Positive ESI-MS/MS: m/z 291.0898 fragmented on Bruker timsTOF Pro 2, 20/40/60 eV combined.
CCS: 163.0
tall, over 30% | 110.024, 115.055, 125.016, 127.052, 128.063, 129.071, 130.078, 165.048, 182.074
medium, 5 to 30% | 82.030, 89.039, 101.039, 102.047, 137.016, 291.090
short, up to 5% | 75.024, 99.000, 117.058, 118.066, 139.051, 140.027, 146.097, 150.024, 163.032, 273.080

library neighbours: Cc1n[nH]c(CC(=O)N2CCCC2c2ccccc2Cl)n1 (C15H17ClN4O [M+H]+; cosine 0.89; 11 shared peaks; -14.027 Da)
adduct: [M+H]+
neutral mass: 290.0822
candidate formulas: C15H15ClN2O2 (+1.1 ppm), C14H15N2O3P (+1.7 ppm), C12H16ClFN2O3 (-2.8 ppm), C13H20ClO3P (-4.6 ppm), C21H10N2 (-6.5 ppm); 52 CHNOPSFCl formulas within 10 ppm
formula: C15H15ClN2O2
groups: amide, benzene ring, aryl chloride
smiles: O=C(Cc1ccon1)NCC1(c2ccccc2Cl)CC1
